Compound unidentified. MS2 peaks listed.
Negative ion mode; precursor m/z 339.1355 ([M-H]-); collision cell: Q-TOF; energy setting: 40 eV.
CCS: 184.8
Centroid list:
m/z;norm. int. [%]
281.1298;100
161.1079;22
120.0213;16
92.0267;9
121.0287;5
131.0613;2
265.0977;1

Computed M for [M-H]-: 339.1355 + 1.0073 = 340.1428
Q: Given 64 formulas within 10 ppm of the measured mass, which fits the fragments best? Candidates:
C19H20N2O4 +1.4 ppm, 100%
C17H25O5P -3.5 ppm, 100%
C18H25ClO4 -4.0 ppm, 100%
Spectrum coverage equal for C19H20N2O4 and C17H25O5P. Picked C19H20N2O4, +1.4 ppm, RDBE 11.
Proposed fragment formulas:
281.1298 C17H17N2O2-, loss of C2H2O2
161.1079 C10H13N2-, loss of C9H6O4
121.0287 C7H5O2-, loss of C12H14N2O2
120.0213 C7H4O2-, loss of C12H15N2O2
92.0267 C6H4O-, loss of C13H15N2O3
Substructures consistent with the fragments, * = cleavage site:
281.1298 *Oc1ccc(C(=O)N2CCCN(C)c3ccccc32)cc1
161.1079 *N1CCCN(C)c2ccccc21
121.0287 *Oc1ccc(C(*)=O)cc1
120.0213 *Oc1ccc(C(*)=O)cc1
The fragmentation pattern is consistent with CN1CCCN(C(=O)c2ccc(OCC(=O)O)cc2)c2ccccc21, formula C19H20N2O4.
